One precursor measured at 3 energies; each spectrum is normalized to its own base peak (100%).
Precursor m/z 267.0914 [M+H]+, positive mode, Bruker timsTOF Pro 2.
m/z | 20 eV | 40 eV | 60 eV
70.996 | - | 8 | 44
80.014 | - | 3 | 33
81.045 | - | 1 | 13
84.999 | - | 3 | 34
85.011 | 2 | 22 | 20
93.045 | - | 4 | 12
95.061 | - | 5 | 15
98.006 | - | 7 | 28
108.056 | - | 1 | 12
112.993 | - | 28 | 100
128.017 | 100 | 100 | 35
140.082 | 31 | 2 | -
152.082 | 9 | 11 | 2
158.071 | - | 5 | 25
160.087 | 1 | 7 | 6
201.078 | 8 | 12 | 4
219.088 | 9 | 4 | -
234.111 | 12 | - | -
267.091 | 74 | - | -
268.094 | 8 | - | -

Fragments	152.082 C7H10N3O+, 140.082 C6H10N3O+, 128.017 C5H6NOS+, 108.056 C5H6N3+, 98.006 C4H4NS+, 95.061 C5H7N2+, 93.045 C5H5N2+, 84.999 C3H3NS+
Formula	C11H14N4O2S
Smiles	COc1cc(CN(C)c2nccc(CO)n2)sn1
